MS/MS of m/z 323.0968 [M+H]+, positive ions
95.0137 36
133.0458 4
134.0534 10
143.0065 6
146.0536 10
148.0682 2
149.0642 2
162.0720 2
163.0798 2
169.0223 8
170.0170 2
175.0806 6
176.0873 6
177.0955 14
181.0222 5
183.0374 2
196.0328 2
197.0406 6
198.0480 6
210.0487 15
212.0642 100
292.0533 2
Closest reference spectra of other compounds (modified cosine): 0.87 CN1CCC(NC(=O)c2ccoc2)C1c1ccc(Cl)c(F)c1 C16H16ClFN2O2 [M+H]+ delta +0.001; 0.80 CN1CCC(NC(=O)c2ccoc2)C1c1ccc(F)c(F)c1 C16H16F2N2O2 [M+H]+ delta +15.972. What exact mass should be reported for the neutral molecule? 322.0884. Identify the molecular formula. C16H16ClFN2O2. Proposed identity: N-[2-(4-chloro-3-fluorophenyl)-1-methylpyrrolidin-3-yl]furan-2-carboxamide. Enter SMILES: CN1CCC(NC(=O)c2ccco2)C1c1ccc(Cl)c(F)c1. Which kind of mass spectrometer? Bruker timsTOF Pro 2. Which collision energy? 40 eV. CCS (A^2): 175.7.
